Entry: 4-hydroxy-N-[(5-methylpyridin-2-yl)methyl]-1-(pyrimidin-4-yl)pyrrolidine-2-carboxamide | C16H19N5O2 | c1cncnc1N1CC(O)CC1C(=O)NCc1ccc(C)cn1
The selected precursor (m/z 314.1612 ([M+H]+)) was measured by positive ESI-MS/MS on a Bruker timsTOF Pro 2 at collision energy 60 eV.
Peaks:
ABUNDANT (> 30 %): 146.072 [C8H8N3+]. LESS ABUNDANT (5–30 %): 68.049 [C4H6N+],79.029 [C4H3N2+],92.050 [C6H6N+],108.056 [C5H6N3+],119.061 [C7H7N2+],120.056 [C6H6N3+],136.087 [C7H10N3+],164.082 [C8H10N3O+]. LOW ABUNDANCE (≤ 5 %): 80.037 [C4H4N2+],95.060 [C5H7N2+],106.065 [C7H8N+],134.072 [C7H8N3+].
Collision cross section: 180.0
